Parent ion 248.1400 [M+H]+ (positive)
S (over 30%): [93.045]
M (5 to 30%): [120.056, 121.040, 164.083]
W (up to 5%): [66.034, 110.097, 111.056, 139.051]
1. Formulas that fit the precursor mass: C13H17N3O2 (+2.6 ppm), C8H18ClN7 (+6.1 ppm), C8H17F4N3O (+7.9 ppm); 6 CHNOPSFCl formulas within 10 ppm
2. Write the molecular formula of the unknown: C13H17N3O2
3. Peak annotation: 121.040 C6H5N2O+, 120.056 C6H6N3+, 93.045 C5H5N2+
4. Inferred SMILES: Nc1ccnc(C(=O)N2CCOC3CCCC32)c1
5. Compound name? rac-2-[(4aR,7aS)-octahydrocyclopenta[b][1,4]oxazine-4-carbonyl]pyridin-4-amine
6. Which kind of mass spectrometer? Bruker timsTOF Pro 2
7. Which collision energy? 40 eV
8. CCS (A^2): 160.0
